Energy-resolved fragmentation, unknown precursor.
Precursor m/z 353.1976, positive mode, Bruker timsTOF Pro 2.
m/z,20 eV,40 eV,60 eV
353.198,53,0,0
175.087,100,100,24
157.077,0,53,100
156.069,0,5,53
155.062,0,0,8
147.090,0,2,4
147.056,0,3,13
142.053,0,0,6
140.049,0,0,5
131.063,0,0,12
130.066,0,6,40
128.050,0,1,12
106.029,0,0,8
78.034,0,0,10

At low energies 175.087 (C10H11N2O+) dominates the spectrum; 157.077 (C10H9N2+) does so at high energies.
1. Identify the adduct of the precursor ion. [M+H]+
2. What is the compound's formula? C20H24N4O2
3. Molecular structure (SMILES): O=C(c1cccnc1N1CCCC1)N1CCC(OCc2ccncc2)C1
4. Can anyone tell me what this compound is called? 3-{3-[(pyridin-4-yl)methoxy]pyrrolidine-1-carbonyl}-2-(pyrrolidin-1-yl)pyridine
